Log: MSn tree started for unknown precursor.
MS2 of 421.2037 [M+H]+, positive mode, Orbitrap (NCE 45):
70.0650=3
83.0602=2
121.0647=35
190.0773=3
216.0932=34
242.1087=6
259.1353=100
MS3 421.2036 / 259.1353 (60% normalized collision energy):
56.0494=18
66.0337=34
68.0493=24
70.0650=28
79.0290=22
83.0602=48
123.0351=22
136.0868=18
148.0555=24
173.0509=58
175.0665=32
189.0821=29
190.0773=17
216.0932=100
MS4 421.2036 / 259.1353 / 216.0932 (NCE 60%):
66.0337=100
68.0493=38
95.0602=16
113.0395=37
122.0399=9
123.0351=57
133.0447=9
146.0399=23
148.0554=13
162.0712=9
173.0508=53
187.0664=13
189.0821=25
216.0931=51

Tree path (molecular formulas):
C24H26FN4O2+, minus C10H10O2 gives C14H16FN4+, minus C2H5N gives C12H11FN3+
- Assigned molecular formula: C24H25FN4O2
- Elucidated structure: COc1ccc(CCC(=O)N2CCN(c3ccc(-c4ccc(F)cc4)nn3)CC2)cc1
